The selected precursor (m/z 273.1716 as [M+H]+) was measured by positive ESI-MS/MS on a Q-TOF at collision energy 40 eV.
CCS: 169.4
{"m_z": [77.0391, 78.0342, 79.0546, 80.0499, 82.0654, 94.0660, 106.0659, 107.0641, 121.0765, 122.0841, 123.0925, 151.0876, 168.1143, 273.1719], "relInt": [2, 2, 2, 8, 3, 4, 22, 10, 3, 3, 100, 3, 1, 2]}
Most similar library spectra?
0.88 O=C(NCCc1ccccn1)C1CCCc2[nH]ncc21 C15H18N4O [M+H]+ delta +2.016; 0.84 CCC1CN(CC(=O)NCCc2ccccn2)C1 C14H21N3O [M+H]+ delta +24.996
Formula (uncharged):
C15H20N4O
Fragment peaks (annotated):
123.0925 C7H11N2+, 106.0659 C7H8N+, 80.0499 C5H6N+
Structure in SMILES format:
Cc1nn(C)c(C)c1CC(=O)NC(C)c1ccncc1
